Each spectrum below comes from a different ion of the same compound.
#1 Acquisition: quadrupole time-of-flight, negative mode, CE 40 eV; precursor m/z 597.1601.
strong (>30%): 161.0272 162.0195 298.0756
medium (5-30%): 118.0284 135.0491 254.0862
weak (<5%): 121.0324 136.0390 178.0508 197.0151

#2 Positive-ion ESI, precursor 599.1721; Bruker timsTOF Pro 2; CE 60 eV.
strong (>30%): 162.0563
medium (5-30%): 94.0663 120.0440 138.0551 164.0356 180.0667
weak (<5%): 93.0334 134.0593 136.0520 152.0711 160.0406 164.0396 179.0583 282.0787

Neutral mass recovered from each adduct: 299.0837 from 597.1601 as [2M-H]-, 299.0824 from 599.1721 as [2M+H]+.
FORMULA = C13H17NO5S
FRAGMENTS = from the [2M+H]+ precursor, 164.0356 C8H6NO3+, 162.0563 C9H8NO2+, 138.0551 C7H8NO2+, 120.0440 C7H6NO+, 94.0663 C6H8N+
SMILES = c1(NC(=O)CS(=O)(=O)C(C)(C)C)cccc(C(=O)O)c1
